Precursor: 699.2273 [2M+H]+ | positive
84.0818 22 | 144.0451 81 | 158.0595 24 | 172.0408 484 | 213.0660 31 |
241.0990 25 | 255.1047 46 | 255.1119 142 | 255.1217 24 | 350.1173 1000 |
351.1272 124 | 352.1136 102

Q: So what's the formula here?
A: C16H19N3O4S
Q: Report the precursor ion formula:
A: C32H39N6O8S2+
Q: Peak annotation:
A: 213.0660 C12H9N2O2+, 172.0408 C10H6NO2+, 144.0451 C9H6NO+
Q: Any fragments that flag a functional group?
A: 84.0818 = tetrahydropyridinium (piperidine type)
Q: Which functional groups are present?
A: amide, sulfonamide, benzene ring, pyridine, piperidine
Q: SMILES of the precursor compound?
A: CS(=O)(=O)NC1CCCN(C(=O)c2cc(O)nc3ccccc23)C1
Q: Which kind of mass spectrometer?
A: Bruker timsTOF Pro 2
Q: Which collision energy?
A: 60 eV
Q: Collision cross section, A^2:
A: 244.7
